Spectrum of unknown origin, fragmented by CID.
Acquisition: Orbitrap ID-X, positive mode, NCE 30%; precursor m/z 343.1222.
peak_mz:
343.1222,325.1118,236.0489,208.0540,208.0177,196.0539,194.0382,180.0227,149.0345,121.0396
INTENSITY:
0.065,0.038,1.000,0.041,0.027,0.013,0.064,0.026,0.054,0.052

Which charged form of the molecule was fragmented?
[M+H]+
Which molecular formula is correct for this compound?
C17H18N4O2S
Structure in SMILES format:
o1cccc1-c1nnc(SCC(=O)Nc2ccccc2C)n1CC
